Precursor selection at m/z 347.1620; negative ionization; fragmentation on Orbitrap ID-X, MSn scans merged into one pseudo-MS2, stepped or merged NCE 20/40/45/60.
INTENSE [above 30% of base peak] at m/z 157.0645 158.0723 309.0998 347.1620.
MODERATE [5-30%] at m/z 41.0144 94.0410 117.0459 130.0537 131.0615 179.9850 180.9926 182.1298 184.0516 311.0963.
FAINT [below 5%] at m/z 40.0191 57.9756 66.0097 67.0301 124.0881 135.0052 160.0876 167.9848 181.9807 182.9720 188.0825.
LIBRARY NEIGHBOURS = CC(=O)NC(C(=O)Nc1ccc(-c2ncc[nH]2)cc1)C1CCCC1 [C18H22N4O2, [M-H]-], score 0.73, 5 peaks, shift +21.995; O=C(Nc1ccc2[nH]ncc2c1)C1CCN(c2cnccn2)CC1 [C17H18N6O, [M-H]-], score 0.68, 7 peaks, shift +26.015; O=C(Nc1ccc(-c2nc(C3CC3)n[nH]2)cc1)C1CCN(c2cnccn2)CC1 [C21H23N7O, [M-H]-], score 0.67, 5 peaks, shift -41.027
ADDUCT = [M-H]-
CANDIDATE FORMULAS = C13H27F3N2O3S (-0.5 ppm), C19H20N6O (-1.7 ppm), C18H24N2O5 (+2.2 ppm), C21H23F3O (-2.4 ppm); 27 CHNOPSFCl formulas within 5 ppm
FORMULA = C19H20N6O
FRAGMENTS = 184.0516 C10H6N3O-; 158.0723 C9H8N3-; 157.0645 C9H7N3-; 117.0459 C7H5N2-; 94.0410 C4H4N3-
SMILES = O=C(Nc1ccc(-c2cnc[nH]2)cc1)C1CCN(c2cnccn2)CC1
